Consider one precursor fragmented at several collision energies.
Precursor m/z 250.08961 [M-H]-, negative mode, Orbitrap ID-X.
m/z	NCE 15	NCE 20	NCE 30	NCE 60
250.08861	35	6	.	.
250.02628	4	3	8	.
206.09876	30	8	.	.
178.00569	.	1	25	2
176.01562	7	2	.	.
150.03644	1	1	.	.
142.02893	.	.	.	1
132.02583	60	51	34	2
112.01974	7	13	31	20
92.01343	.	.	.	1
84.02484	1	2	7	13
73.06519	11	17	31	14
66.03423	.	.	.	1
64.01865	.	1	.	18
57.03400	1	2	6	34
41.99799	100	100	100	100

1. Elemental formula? C10H15F2NO4
2. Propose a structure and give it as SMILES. CC(C)(C)OC(=O)NCC1C(C(=O)O)C1(F)F
